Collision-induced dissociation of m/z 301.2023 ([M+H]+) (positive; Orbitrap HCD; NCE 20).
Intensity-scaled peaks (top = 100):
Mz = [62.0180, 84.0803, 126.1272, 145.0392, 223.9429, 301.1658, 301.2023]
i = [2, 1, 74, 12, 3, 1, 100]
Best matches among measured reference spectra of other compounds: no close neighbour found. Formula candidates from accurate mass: C17H24N4O (0.0 ppm), C14H25FN4O2 (-3.8 ppm), C16H28O5 (+4.5 ppm); 6 CHNOPSFCl formulas within 5 ppm. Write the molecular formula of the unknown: C17H24N4O. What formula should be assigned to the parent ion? C17H25N4O+. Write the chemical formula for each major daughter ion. 145.0392 C8H5N2O+, 126.1272 C8H16N+. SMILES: CC(C)N1CCC(N(C)C(=O)c2cnc3[nH]ccc3c2)CC1.
